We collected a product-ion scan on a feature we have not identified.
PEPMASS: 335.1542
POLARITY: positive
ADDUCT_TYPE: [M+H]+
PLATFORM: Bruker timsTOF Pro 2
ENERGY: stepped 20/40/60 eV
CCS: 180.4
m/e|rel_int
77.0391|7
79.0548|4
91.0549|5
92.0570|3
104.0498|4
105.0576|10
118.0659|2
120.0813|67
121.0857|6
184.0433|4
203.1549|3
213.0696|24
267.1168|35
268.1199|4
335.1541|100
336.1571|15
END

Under [M+H]+, neutral M equals 335.1542 - 1.0073 = 334.1469 Da.
55 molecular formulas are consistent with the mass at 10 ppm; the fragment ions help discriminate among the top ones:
C13H23FN4O3S -1.7 ppm, 92%
C16H22N4O2S +1.7 ppm, 92%
C14H27N2O3PS -3.2 ppm, 90%
C13H20F2N4O4 +5.0 ppm, 92%
Fragment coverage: C16H22N4O2S equals C13H20F2N4O4. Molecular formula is C16H22N4O2S (+1.7 ppm, RDBE 8).
Going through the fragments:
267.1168 C13H19N2O2S+, loss of C3H4N2
213.0696 C9H13N2O2S+, loss of C7H10N2
184.0433 C8H10NO2S+, loss of C8H13N3
120.0813 C8H10N+, loss of C8H13N3O2S
105.0576 C7H7N+, loss of C9H16N3O2S
104.0498 C7H6N+, loss of C9H17N3O2S
91.0549 C7H7+, loss of C9H16N4O2S
79.0548 C6H7+, loss of C10H16N4O2S
77.0391 C6H5+, loss of C10H18N4O2S; phenyl
Bond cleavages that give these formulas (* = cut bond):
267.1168 *C1CCN(S(=O)(=O)c2cccc(N(C)C)c2)CC1
184.0433 *S(=O)(=O)c1cccc(N(C)C)c1
120.0813 *c1cccc(N(C)C)c1
79.0548 *c1cccc(*)c1
Identified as N1(S(=O)(=O)c2cccc(N(C)C)c2)CCC(n2ccnc2)CC1 (molecular formula C16H22N4O2S).
